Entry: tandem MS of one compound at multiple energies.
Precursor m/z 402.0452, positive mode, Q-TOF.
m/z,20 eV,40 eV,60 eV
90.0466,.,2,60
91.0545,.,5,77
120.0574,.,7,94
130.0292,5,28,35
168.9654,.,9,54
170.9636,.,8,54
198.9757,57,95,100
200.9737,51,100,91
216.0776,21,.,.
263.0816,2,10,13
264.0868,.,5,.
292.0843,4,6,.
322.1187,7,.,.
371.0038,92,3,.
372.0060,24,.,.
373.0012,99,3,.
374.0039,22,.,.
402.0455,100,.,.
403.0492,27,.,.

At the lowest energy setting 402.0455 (C18H17BrN3O3+) is the base peak; at the highest, 198.9757 (C8H8BrO+) is.
Q: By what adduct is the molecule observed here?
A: [M+H]+
Q: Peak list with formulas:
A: 371.0038 C17H12BrN2O3+, 263.0816 C16H11N2O2+, 216.0776 C11H10N3O2+, 198.9757 C8H8BrO+, 168.9654 C7H6Br+, 130.0292 C8H4NO+, 91.0545 C7H7+, 90.0466 C7H6+
Q: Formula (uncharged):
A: C18H16BrN3O3
Q: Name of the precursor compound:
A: 3-[(2-bromo-5-methoxyphenyl)methyl]-N-methyl-4-oxo-3,4-dihydrophthalazine-1-carboxamide
Q: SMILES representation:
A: CNC(=O)c1nn(Cc2cc(OC)ccc2Br)c(=O)c2ccccc12
